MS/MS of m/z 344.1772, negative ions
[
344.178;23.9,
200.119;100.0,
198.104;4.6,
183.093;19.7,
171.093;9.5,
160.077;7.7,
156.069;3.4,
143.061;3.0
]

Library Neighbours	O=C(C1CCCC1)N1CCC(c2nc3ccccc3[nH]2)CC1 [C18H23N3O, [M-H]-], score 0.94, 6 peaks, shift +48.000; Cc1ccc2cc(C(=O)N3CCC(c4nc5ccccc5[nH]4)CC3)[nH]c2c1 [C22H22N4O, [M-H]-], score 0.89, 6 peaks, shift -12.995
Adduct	[M-H]-
Neutral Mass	345.1841
Candidate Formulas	C22H23N3O (+1.1 ppm), C18H29ClFNO2 (-7.6 ppm), C11H29Cl2N7O (+9.9 ppm); 37 CHNOPSFCl formulas within 10 ppm
Formula	C22H23N3O
Smiles	O=C(C1CC1c1ccccc1)N1CCC(c2nc3ccccc3[nH]2)CC1
Instrument	Bruker timsTOF Pro 2
Collision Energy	40 eV
Ccs	196.4
